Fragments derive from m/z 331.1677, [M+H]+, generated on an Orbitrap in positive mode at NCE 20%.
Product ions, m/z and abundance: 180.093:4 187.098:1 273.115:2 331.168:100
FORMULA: C16H19FN6O
FRAGMENTS: 180.093 C9H11FN3+
GROUPS: piperazine; pyrimidine; aryl fluoride
SMILES: Cn1cnc(N2CCN(c3ncnc(C4CC4)c3F)CC2)cc1=O
